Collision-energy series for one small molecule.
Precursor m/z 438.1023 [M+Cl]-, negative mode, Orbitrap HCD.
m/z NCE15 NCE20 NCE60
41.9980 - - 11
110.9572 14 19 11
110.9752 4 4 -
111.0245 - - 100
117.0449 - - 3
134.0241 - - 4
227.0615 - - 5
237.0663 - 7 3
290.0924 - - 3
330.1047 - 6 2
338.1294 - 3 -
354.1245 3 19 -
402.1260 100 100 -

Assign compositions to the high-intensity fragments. 402.1260 C23H17FN3O3-, 354.1245 C22H16N3O2-, 41.9980 CNO-. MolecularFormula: C23H18FN3O3. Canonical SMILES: CC(Oc1ccccc1F)C(=O)Nc1ccc(-c2nc(-c3ccccc3)no2)cc1. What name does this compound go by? 2-(2-fluorophenoxy)-N-[4-(3-phenyl-1,2,4-oxadiazol-5-yl)phenyl]propanamide.
